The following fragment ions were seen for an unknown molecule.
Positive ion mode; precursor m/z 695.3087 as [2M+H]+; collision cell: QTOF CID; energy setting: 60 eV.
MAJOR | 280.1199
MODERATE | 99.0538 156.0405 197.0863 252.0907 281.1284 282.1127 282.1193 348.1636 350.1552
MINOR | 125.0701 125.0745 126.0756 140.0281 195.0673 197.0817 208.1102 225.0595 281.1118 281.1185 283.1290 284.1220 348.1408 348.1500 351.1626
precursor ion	C34H45Cl2N10O2+
fragments	280.1199 C15H14N5O+, 252.0907 C12H15ClN3O+, 140.0281 C7H7ClN+, 99.0538 C4H7N2O+
formula	C17H22ClN5O
rdbe	9
groups	aniline nitrogen; urea; benzene ring; pyrrolidine; imidazole; aryl chloride
smiles	O=C(NCCCn1ccnc1)NC1CCN(c2cccc(Cl)c2)C1
